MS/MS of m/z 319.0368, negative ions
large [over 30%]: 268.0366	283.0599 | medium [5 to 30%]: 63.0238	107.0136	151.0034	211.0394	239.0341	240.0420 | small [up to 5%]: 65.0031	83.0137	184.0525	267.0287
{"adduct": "[M+Cl]-", "formula": "C16H12O5", "fragments": "283.0599 C16H11O5-, 268.0366 C15H8O5-, 239.0341 C14H7O4-", "np_class": "Shikimates and Phenylpropanoids; Flavonoids", "smiles": "COc1ccc(-c2cc(=O)c3c(O)cc(O)cc3o2)cc1", "name": "acacetin", "reported_from": "Ginkgo biloba, Carthamus tinctorius, Volkameria inermis, Salvia yosgadensis and 105 more", "instrument": "Orbitrap ID-X, MSn scans merged into one pseudo-MS2", "collision_energy": "merged NCE 15/20/40/60"}
